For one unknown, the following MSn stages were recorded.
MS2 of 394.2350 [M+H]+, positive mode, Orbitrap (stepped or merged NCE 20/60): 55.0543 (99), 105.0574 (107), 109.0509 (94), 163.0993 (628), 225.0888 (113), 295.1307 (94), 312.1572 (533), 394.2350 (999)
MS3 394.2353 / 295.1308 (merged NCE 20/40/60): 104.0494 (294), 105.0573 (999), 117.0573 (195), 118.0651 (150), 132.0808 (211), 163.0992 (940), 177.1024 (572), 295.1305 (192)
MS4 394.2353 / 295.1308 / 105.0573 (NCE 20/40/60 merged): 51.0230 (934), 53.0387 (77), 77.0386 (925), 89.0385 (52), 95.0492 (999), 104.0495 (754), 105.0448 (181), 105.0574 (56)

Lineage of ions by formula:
C21H28N7O+, minus C6H13N gives C15H15N6O+, minus C8H8N5O gives C7H7N+
Question: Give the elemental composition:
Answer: C21H27N7O
Question: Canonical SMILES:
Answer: C1COCCN1c1ccc(Nc2nc(NC3CCCCC3)c3[nH]cnc3n2)cc1
Question: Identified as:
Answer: Reversine
